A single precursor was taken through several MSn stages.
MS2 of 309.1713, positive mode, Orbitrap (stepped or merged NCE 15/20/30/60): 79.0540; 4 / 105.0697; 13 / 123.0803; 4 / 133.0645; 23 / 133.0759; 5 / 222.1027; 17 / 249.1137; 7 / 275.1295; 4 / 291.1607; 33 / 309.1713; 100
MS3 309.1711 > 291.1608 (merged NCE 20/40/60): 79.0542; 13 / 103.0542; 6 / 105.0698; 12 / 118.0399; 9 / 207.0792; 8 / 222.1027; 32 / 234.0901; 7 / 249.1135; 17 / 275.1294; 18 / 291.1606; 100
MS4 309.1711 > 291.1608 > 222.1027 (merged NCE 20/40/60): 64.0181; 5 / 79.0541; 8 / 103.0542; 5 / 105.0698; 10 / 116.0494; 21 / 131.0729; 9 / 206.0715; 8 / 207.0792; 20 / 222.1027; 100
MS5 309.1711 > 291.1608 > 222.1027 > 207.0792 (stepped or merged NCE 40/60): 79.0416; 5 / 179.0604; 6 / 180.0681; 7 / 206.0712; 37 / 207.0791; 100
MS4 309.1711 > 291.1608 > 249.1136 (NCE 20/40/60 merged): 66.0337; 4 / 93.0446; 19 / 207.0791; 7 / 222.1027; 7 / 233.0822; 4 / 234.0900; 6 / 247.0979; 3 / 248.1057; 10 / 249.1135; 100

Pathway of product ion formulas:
C18H21N4O+ -(H2O)-> C18H19N4+ -(C3H6)-> C15H13N4+
Give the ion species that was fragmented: [M+H]+
Elemental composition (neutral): C18H20N4O
Identify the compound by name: 3,4-DIMETHYL-N-[2-(PROPAN-2-YL)-[1,2,4]TRIAZOLO[1,5-A]PYRIDIN-8-YL]BENZAMIDE
Suggested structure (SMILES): Cc1ccc(C(=O)Nc2cccn3nc(C(C)C)nc23)cc1C
